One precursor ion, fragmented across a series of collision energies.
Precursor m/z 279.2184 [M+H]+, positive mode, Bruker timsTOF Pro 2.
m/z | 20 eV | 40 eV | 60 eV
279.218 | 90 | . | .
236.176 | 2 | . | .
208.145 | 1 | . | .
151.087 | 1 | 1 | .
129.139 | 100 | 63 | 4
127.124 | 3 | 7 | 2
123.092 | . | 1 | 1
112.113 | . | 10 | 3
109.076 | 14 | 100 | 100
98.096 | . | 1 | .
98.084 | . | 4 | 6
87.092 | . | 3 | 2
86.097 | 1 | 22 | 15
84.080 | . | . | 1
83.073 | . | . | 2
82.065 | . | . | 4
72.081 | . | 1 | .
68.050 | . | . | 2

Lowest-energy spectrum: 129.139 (C7H17N2+) on top. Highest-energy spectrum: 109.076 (C6H9N2+) on top.
Fragments: 129.139 C7H17N2+; 112.113 C7H14N+; 109.076 C6H9N2+; 86.097 C5H12N+
Formula: C15H26N4O
Smiles: CCC1CN(C)CCN1C(=O)CCc1cnn(C)c1C
